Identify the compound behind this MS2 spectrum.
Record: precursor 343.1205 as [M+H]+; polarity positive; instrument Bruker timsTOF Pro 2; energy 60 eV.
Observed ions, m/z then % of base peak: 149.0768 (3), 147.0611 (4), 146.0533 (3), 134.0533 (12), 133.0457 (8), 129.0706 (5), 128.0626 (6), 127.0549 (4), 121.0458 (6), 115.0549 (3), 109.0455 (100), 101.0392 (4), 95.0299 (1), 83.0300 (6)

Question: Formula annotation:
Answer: C17H15FN4O3
Question: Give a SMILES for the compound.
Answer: Cn1cc(-c2noc(C3(Cc4ccc(F)cc4)CC3)n2)c(=O)[nH]c1=O
